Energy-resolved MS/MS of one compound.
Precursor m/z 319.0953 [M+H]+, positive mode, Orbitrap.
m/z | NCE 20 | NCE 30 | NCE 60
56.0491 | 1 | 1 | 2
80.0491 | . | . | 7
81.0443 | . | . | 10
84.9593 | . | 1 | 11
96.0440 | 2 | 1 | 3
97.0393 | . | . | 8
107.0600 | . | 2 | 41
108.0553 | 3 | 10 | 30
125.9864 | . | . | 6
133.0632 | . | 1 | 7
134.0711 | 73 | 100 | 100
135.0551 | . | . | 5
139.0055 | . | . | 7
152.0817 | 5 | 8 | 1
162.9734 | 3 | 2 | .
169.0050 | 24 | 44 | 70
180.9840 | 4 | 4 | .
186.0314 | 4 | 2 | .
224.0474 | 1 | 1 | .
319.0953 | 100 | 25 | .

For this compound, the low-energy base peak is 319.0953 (C15H16ClN4O2+) and the high-energy base peak is 134.0711 (C7H8N3+).
formula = C15H15ClN4O2
smiles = COc1ccc(Cl)cc1C(=O)NC1CN(c2cnccn2)C1
name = 5-chloro-2-methoxy-N-[1-(pyrazin-2-yl)azetidin-3-yl]benzamide
